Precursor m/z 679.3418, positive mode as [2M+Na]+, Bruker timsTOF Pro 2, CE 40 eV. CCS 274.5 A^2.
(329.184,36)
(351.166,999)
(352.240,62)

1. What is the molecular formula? C15H20N8O
2. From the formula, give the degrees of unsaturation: 10
